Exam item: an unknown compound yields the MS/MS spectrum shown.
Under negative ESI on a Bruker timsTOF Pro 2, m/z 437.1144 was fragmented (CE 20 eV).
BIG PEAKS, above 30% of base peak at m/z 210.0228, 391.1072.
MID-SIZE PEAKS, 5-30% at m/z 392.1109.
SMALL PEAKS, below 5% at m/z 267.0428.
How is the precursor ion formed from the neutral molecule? [M+HCOO]-
Neutral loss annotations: CH2O2 (formic acid from the adduct) to 391.1072
Give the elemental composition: C17H20N4O5S
Inferred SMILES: CCc1noc(C2CC(O)CN2S(=O)(=O)c2ccc3c(c2)C(=O)NCC3)n1
